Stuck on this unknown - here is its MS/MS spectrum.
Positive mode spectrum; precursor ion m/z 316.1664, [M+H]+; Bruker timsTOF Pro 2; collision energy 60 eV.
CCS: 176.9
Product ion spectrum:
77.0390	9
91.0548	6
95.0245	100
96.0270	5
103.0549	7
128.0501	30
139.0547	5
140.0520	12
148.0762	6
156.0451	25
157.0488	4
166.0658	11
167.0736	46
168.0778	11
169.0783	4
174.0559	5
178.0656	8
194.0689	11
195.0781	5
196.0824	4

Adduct [M+H]+ -> M = 316.1664 - 1.0073 = 315.1591 Da
33 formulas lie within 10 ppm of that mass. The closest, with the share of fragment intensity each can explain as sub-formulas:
C14H22FN3O4 -1.0 ppm, 52%
C17H21N3O3 +2.6 ppm, 88%
C11H22N7O2P +5.9 ppm, 70%
C10H18FN9O2 +7.5 ppm, 69%
C12H19F2N7O -8.9 ppm, 59%
On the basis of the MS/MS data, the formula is C17H21N3O3 (+2.6 ppm; 9 rings and double bonds).
Assign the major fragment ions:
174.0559 C10H8NO2+, loss of C7H14N2O
156.0451 C10H6NO+, loss of C7H16N2O2
148.0762 C9H10NO+, loss of C8H12N2O2
128.0501 C9H6N+, loss of C8H16N2O3
103.0549 C8H7+, loss of C9H15N3O3
95.0245 C4H3N2O+, loss of C13H19NO2
91.0548 C7H7+, loss of C10H15N3O3; benzyl/tropylium
77.0390 C6H5+, loss of C11H17N3O3; phenyl
Assign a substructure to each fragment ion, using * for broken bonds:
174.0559 *C(=O)Nc1c(CC)cccc1C(*)=O
103.0549 *c1cccc(CC)c1*
95.0245 *C(=O)c1ccnn1*
Annotation: CCc1cccc(C(=O)OC)c1NC(=O)c1ccnn1C(C)C, C17H21N3O3
